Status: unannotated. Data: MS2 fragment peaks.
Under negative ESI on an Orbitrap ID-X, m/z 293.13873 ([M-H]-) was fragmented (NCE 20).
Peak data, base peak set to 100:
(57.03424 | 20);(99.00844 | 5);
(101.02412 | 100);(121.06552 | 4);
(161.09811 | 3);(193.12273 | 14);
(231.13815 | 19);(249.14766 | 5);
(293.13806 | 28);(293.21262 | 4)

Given [M-H]-, one obtains M = 293.13873 + 1.0073 = 294.1460 Da.
Filtering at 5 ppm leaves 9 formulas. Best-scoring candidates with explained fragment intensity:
C11H23ClN4O3 +0.5 ppm, 77%
C10H23N4O4P +1.1 ppm, 87%
C14H24F2O2S -1.7 ppm, 86%
C16H22O5 -2.4 ppm, 96%
C9H19FN6O4 +2.8 ppm, 89%
On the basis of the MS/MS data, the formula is C16H22O5 (-2.4 ppm; 6 rings and double bonds).
Fragment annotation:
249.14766 C15H21O3-, loss of carbon dioxide (CO2)
231.13815 C15H19O2-, loss of CH2O3
193.12273 C12H17O2-, loss of C4H4O3
101.02412 C4H5O3-, loss of C12H16O2
57.03424 C3H5O-, loss of C13H16O4
Structural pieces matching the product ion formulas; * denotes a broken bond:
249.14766 *C=CC(O)C1CC(=O)CC1C=CCCCC(C)=O
231.13815 *C=CC(*)C1CC(=O)CC1C=CCCCC(C)=O
193.12273 *C1CC(=O)CC1C=CCCCC(C)=O
101.02412 *C(O)C=CC(=O)O
Pretty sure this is (E)-4-hydroxy-4-[4-oxo-2-[(E)-6-oxohept-1-enyl]cyclopentyl]but-2-enoic acid, C16H22O5, SMILES CC(=O)CCCC=CC1CC(=O)CC1C(O)C=CC(=O)O.
What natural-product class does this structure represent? Fatty acids > Eicosanoids
